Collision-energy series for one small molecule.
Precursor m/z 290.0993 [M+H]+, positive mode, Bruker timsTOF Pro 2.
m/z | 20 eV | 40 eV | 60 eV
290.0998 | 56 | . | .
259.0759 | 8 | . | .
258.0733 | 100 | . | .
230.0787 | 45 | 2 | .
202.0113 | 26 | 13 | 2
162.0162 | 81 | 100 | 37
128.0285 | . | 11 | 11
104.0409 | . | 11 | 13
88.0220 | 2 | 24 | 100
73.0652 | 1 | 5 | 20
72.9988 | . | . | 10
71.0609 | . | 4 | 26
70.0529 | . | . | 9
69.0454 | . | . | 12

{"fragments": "258.0733 C10H16N3OS2+, 230.0787 C9H16N3S2+, 202.0113 C6H8N3OS2+, 162.0162 C4H8N3S2+, 128.0285 C4H6N3S+", "formula": "C11H19N3O2S2", "smiles": "COC(=O)C(Sc1nnc(N(C)C)s1)C(C)(C)C"}
